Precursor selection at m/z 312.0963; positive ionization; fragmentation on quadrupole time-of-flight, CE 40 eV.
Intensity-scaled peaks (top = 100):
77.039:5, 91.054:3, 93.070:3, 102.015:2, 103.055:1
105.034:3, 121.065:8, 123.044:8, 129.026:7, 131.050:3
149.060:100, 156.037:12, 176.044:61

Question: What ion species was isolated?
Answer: [M+H]+
Question: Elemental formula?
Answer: C14H12F3N3O2
Question: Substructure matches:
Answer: aniline nitrogen, benzene ring, pyrimidine, trifluoromethyl
Question: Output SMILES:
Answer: FC(F)(F)c1ccnc(NCc2ccc3c(c2)OCCO3)n1
Question: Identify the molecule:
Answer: N-[(2,3-dihydro-1,4-benzodioxin-6-yl)methyl]-4-(trifluoromethyl)pyrimidin-2-amine
